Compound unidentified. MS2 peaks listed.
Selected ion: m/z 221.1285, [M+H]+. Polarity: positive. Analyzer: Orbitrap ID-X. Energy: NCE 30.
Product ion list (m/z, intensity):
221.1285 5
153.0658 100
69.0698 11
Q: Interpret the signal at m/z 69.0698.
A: C5H9+
Q: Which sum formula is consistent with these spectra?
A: C12H16N2O2
Q: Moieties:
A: carboxylic acid; pyridine
Q: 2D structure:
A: CN(c1cc(C(=O)O)ccn1)C1CCCC1
